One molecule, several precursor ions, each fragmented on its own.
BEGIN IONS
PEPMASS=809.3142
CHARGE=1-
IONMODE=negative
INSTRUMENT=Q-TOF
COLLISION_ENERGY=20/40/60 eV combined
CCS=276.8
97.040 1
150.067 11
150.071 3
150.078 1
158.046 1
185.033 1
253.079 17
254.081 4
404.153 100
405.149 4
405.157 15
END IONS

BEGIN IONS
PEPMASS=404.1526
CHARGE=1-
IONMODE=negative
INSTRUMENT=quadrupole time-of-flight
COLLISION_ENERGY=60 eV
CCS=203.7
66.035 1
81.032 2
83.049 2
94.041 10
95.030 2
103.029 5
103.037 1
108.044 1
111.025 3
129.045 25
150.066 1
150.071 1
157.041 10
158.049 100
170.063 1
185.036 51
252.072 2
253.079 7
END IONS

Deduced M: 405.1607 from 809.3142 as [2M-H]-, 405.1599 from 404.1526 as [M-H]-.
{"formula": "C22H20FN5O2", "fragments": "from the [M-H]- precursor, 253.079 C15H10FN2O-; 185.036 C10H5N2O2-; 157.041 C9H5N2O-; 129.045 C8H5N2-; 94.041 C4H4N3-", "smiles": "c1cc(NC(=O)CCCCc2c[nH]nn2)c2cnccc2c1Oc1ccc(F)cc1"}
